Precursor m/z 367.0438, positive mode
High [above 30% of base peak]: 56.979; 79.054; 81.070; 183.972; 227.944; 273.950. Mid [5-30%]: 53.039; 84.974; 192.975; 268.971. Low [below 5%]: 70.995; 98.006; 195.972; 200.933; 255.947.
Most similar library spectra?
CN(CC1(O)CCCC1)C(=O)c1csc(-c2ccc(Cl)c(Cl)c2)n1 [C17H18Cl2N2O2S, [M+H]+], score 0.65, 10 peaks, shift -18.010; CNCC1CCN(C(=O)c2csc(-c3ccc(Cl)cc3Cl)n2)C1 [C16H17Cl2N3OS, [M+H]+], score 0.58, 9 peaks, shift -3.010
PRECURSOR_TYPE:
[M+H-H2O]+
Top-ranked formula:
C17H18Cl2N2O2S
What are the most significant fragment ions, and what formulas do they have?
227.944 C9H4Cl2NS+; 81.070 C6H9+; 79.054 C6H7+
Which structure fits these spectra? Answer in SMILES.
CN(CC1(O)CCCC1)C(=O)c1csc(-c2ccc(Cl)cc2Cl)n1
Which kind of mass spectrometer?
Orbitrap ID-X
Energy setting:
NCE 60%
